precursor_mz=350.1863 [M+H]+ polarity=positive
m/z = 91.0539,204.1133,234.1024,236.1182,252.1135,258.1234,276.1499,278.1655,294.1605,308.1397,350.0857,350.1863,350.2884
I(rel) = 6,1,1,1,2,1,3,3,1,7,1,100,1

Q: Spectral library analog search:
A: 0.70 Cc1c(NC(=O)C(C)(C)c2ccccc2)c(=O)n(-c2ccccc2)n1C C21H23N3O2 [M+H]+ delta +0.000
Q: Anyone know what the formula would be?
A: C21H23N3O2
Q: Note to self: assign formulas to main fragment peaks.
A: 308.1397 C18H18N3O2+, 278.1655 C18H20N3+, 91.0539 C7H7+
Q: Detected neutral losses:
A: C3H6 (propene) to 308.1397
Q: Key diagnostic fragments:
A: 91.0539 = benzyl/tropylium
Q: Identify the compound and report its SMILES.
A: CCOC(=O)c1nc(N(Cc2ccccc2)C(C)C)c2ccccc2n1
Q: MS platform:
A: Orbitrap ID-X
Q: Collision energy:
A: 20% (normalized)
